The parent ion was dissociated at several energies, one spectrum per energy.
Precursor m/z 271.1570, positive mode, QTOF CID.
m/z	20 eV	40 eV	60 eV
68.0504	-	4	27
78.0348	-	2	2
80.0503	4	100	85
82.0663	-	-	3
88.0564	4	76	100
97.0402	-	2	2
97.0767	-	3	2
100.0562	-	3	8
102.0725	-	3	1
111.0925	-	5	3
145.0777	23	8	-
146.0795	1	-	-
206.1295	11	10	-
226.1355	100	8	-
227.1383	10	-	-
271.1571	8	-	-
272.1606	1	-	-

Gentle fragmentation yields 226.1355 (C11H17FN3O+) as the main ion, while stronger fragmentation makes 88.0564 (C4H7FN+) the main ion.
adduct	[M+H]+
fragments	226.1355 C11H17FN3O+, 145.0777 C6H10FN2O+, 88.0564 C4H7FN+, 68.0504 C4H6N+
formula	C12H19FN4O2
smiles	CCN(CCC#N)C(=O)CN1CC(F)CC1C(N)=O
